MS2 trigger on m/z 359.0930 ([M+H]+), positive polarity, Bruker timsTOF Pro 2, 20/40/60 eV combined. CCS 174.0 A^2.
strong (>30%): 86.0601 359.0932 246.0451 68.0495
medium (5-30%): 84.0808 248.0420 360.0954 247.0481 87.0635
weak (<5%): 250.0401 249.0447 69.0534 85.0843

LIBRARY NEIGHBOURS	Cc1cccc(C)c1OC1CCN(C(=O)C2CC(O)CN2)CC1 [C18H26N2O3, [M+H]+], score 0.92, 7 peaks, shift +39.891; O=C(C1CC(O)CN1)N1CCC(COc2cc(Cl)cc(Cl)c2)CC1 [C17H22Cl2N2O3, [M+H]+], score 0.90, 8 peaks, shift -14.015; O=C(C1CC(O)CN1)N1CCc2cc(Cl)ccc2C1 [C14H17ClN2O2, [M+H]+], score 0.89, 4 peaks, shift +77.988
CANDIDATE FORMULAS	C10H18N2O12 (-0.7 ppm), C23H10N4O (+0.7 ppm), C16H20Cl2N2O3 (+1.7 ppm), C12H13ClF2N8O (-3.3 ppm); 128 CHNOPSFCl formulas within 10 ppm
FORMULA	C16H20Cl2N2O3
DIAGNOSTIC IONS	84.0808 = tetrahydropyridinium (piperidine type)
SMILES	O=C(C1CC(O)CN1)N1CCCC(Oc2ccc(Cl)c(Cl)c2)C1
